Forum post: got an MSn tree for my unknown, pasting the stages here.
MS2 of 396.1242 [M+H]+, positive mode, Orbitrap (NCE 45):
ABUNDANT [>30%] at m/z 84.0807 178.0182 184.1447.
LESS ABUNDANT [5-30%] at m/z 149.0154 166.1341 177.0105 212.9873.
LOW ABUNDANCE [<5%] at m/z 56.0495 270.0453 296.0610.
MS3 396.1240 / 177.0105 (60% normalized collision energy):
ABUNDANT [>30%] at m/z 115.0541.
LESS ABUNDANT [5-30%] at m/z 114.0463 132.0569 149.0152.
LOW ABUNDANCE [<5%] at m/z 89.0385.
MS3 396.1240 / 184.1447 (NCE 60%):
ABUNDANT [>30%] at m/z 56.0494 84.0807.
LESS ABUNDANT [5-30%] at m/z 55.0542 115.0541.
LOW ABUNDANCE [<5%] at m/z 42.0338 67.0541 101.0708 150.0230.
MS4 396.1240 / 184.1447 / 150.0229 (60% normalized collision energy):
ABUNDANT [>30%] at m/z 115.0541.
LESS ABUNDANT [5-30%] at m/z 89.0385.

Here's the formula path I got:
C19H24Cl2N3O2+, minus C9H18ClN3O gives C10H6ClO+
C19H24Cl2N3O2+, minus C10H6Cl2O gives C9H18N3O+
So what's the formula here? C19H23Cl2N3O2
Give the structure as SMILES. O=C(C1CC1c1ccc(Cl)cc1Cl)N1CCCC(N2CCNCC2=O)C1
